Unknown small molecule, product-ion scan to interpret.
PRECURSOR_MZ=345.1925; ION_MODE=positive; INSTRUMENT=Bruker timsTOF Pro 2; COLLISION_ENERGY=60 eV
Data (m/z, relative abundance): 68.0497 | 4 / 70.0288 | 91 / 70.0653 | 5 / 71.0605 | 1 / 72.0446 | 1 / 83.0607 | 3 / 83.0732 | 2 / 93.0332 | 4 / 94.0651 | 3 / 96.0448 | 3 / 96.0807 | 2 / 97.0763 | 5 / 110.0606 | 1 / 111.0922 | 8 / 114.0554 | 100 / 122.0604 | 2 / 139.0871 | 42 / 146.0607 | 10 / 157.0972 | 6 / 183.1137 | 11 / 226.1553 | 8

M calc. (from [M+H]+): 345.1925 - 1.0073 = 344.1852 Da
Taking C18H24N4O3 from the 43 candidates at 10 ppm (+1.1 ppm error, RDBE 9).
Explained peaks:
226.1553 C11H20N3O2+, loss of C7H5NO
183.1137 C9H15N2O2+, loss of C9H10N2O
146.0607 C9H8NO+, loss of C9H17N3O2
139.0871 C7H11N2O+, loss of C11H14N2O2
114.0554 C5H8NO2+, loss of C13H17N3O
111.0922 C6H11N2+, loss of C12H14N2O3
70.0288 C3H4NO+, loss of C15H21N3O2
For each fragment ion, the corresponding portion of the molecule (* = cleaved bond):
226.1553 *C(C)N1CCN(C(=O)N2CCOCC2)CC1
183.1137 *CCN(CC*)C(=O)N1CCOCC1
146.0607 *C(C)c1nc2ccccc2o1
139.0871 *C(=O)N1CCN(C(*)C)CC1
The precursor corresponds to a C18H24N4O3 species with structure CC(c1nc2ccccc2o1)N1CCN(C(=O)N2CCOCC2)CC1.
